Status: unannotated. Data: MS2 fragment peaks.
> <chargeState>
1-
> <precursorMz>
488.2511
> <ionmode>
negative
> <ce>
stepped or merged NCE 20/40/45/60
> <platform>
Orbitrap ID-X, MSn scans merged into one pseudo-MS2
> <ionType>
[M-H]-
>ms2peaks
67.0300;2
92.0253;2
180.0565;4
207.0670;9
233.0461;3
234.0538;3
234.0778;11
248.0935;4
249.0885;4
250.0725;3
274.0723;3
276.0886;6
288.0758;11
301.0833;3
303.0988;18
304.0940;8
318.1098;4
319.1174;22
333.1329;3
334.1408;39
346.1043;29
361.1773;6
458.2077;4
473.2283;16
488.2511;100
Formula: C25H31N9O2
Smiles: O=C(Nc1cccc2c(-c3ccnc(Nc4cn(C)nc4OC)n3)c[nH]c12)C(C)N1CCN(C)CC1
Name: golidocitinib
